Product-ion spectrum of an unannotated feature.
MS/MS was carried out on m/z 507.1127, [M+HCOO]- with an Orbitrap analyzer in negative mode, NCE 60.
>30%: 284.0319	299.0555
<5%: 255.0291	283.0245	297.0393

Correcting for [M+HCOO]-, the parent compound comes out at 507.1127 - 44.9982 = 462.1145 Da.
Entry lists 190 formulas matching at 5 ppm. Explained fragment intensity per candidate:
C19H22N6O4S2 +0.2 ppm, 100%
C19H14N10O5 -0.8 ppm, 100%
C22H22O11 -3.7 ppm, 100%
Tie-break: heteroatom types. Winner C22H22O11 (-3.7 ppm, RDBE 12); runner-up C19H14N10O5 needs more element kinds.
Main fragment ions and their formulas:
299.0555 C16H11O6-, loss of C7H12O7
284.0319 C15H8O6-, loss of C8H15O7
283.0245 C15H7O6-, loss of C8H16O7
Compound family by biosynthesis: Shikimates and Phenylpropanoids > Flavonoids > Flavones
The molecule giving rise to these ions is COc1ccc(-c2cc(=O)c3c(O)cc(OC4OC(CO)C(O)C(O)C4O)cc3o2)cc1O (C22H22O11).
